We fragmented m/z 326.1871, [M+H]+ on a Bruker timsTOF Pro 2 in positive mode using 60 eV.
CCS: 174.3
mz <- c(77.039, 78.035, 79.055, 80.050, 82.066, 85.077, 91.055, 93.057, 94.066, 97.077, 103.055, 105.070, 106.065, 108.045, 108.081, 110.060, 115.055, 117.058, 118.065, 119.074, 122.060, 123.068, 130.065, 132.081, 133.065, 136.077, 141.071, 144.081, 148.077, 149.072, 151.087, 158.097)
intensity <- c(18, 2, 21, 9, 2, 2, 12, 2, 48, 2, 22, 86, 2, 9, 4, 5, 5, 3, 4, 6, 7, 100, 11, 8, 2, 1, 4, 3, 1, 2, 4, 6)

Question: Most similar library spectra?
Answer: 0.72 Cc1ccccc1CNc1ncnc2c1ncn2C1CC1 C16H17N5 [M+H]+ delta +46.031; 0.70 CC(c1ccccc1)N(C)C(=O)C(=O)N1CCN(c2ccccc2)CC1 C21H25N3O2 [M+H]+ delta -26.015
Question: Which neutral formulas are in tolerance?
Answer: C13H29Cl2N5 (-0.5 ppm), C19H23N3O2 (+2.4 ppm), C17H28NO3P (-2.6 ppm), C13H25F2N3O4 (-4.6 ppm), C16H24F5N (-9.4 ppm); 28 CHNOPSFCl formulas within 10 ppm
Question: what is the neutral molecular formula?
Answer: C19H23N3O2
Question: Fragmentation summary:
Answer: 123.068 C7H9NO+, 105.070 C8H9+, 103.055 C8H7+, 94.066 C6H8N+, 79.055 C6H7+
Question: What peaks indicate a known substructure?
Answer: 91.055 = benzyl/tropylium; 77.039 = phenyl
Question: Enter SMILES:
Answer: Cn1ccc(CN2CCCNC(=O)C2Cc2ccccc2)cc1=O
